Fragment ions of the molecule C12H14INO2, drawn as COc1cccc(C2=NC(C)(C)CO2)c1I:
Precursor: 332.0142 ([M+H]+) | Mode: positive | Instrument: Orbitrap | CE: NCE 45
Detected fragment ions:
# abundant (30-100%)
151.0628, 259.9564, 260.9403
# less abundant (5-30%)
55.0542, 78.0463, 106.0413, 133.0522, 135.0441, 150.0550, 190.0863, 204.1019, 332.0140
